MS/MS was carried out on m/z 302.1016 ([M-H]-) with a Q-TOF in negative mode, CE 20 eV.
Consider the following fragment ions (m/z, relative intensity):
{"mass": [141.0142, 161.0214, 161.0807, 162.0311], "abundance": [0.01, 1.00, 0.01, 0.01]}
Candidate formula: C14H16F3NO3
What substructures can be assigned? amide; alcohol; benzene ring; trifluoromethyl
Can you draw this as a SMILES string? O=C(NCCOc1cccc(C(F)(F)F)c1)C1(O)CCC1
